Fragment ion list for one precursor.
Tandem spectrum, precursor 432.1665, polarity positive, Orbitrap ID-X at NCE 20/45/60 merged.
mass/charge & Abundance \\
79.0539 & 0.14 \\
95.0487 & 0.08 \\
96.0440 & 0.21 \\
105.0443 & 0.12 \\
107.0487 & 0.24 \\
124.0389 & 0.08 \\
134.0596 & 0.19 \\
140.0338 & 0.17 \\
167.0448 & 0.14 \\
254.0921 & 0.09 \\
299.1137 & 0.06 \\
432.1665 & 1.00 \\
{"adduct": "[M+H]+", "formula": "C23H21N5O4", "smiles": "COc1ccccc1C=NNC(=O)c1cccc(C(=O)NN=Cc2ccccc2OC)n1"}
